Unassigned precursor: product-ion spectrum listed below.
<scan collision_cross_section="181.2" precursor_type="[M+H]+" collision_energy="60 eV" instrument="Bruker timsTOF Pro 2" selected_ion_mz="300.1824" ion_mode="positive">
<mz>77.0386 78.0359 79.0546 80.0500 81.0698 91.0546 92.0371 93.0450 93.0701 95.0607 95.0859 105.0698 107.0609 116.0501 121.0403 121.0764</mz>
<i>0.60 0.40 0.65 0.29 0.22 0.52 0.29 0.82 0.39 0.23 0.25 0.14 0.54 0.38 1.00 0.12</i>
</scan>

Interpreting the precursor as [M+H]+ gives M = 300.1824 - 1.0073, i.e. 299.1751 Da.
Candidates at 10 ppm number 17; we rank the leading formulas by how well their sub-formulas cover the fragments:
C16H21N5O +1.7 ppm, 94%
C13H22FN5O2 -2.1 ppm, 94%
C14H26N3O2P -3.8 ppm, 89%
C13H25N5OS -9.6 ppm, 89%
C15H26ClN3O -4.4 ppm, 74%
Tied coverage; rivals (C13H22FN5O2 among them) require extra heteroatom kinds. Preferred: C16H21N5O, +1.7 ppm, RDBE 9.
Observed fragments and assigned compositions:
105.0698 C8H9+, loss of C8H13N5O
95.0859 C7H11+, loss of C9H11N5O
93.0701 C7H9+, loss of C9H13N5O
91.0546 C7H7+, loss of C9H15N5O
81.0698 C6H9+, loss of C10H13N5O
80.0500 C5H6N+, loss of C11H16N4O
79.0546 C6H7+, loss of C10H15N5O
78.0359 C5H4N+, loss of C11H18N4O
77.0386 C6H5+, loss of C10H17N5O
Parts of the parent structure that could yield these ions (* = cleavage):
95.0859 *CCC1(*)CCCC1
93.0701 *CCC1(*)CCCC1
81.0698 *CC1(*)CCCC1
79.0546 *CC1(*)CCCC1
So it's C1CCCC12CCCCC2NC(=O)c1ccc2nnnn2c1, which fits C16H21N5O.
